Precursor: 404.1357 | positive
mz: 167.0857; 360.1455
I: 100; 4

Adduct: [M+H]+. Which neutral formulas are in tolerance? C21H17N5O4 (+0.9 ppm), C14H23F2NO10 (-1.4 ppm), C18H18FN5O5 (-1.9 ppm), C10H20ClF2N9O4 (-2.6 ppm); 76 CHNOPSFCl formulas within 5 ppm. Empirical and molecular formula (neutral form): C21H17N5O4. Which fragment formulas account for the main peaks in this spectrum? 360.1455 C20H18N5O2+; 167.0857 C13H11+. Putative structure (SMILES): C(C(=O)O)n1cnc2c(NC(=O)OC(c3ccccc3)c3ccccc3)ncnc21. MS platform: Orbitrap ID-X. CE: NCE 15%.
